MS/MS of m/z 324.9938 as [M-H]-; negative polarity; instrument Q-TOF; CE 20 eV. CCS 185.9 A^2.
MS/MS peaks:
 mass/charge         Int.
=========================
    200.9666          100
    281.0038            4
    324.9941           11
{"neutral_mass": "326.0015", "formula": "C11H11BrN4O3", "fragments": "281.0038 C10H10BrN4O-, 200.9666 C6H6BrN2O-", "neutral_losses": "CO2 (carbon dioxide) to 281.0038", "smiles": "Cn1cc(Br)cc1C(=O)Nc1ccn(CC(=O)O)n1"}
